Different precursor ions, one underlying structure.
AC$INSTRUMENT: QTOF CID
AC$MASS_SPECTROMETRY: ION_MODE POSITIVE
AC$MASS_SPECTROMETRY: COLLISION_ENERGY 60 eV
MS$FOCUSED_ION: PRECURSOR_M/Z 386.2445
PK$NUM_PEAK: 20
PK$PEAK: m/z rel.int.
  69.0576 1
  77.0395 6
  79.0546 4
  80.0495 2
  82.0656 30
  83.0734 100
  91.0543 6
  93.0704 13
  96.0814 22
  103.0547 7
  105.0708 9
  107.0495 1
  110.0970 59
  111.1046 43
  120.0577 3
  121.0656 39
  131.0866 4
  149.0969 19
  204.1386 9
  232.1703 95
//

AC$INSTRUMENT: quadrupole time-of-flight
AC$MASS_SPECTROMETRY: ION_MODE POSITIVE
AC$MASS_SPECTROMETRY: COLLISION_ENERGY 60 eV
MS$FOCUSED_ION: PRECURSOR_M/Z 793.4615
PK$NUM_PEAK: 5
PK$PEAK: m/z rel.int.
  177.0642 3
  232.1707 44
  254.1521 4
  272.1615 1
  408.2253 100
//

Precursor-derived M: 385.2372 from 386.2445 as [M+H]+; 385.2361 from 793.4615 as [2M+Na]+.
- Formula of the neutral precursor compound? C22H31N3O3
- Label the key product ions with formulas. from the [2M+Na]+ precursor, 408.2253 C22H31N3NaO3+, 254.1521 C15H21NNaO+, 232.1707 C15H22NO+
- Give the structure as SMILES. CCc1cccc(OCCN2CCCCC2c2nnc(C3CCOCC3)o2)c1
